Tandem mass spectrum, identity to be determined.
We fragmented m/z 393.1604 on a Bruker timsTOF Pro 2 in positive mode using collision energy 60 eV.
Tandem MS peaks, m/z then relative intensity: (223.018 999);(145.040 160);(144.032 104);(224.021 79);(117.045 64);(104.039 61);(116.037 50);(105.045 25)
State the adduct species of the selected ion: [M+H]+
What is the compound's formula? C18H24N4O4S
Structure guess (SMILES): CCNC(=O)CC1CCCCN1C(=O)c1nc(S(C)(=O)=O)n2ccccc12
